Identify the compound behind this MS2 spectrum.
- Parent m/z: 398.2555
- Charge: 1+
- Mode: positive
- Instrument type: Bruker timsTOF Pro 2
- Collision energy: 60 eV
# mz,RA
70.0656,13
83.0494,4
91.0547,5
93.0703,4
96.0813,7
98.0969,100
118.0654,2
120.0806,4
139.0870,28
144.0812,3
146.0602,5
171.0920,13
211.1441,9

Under [M+H]+, neutral M equals 398.2555 - 1.0073 = 397.2482 Da.
At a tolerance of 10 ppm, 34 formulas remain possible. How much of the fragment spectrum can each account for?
C13H33FN9O2P +0.8 ppm, 88%
C22H31N5O2 +1.1 ppm, 93%
C19H32FN5O3 -1.7 ppm, 93%
C20H36N3O3P -3.0 ppm, 87%
Parsimony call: C22H31N5O2 (+1.1 ppm, RDBE 10) beats C19H32FN5O3, which covers the fragments equally but needs more heteroatom kinds.
So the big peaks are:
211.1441 C11H19N2O2+, loss of C11H13N3
171.0920 C11H11N2+, loss of C11H21N3O2
146.0602 C9H8NO+, loss of C13H24N4O
139.0870 C7H11N2O+, loss of C15H21N3O
98.0969 C6H12N+, loss of C16H20N4O2
96.0813 C6H10N+, loss of C16H22N4O2
70.0656 C4H8N+, loss of C18H24N4O2
Fragment-to-structure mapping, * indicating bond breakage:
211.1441 *C(=O)NC1CCN(CC2CCOC2)CC1
171.0920 *Cc1ccc(Cn2cccn2)cc1
146.0602 *Cc1ccc(CNC(*)=O)cc1
139.0870 *CN1CCC(NC(*)=O)CC1
The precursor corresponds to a C22H31N5O2 species with structure O=C(NCc1ccc(Cn2cccn2)cc1)NC1CCN(CC2CCOC2)CC1.
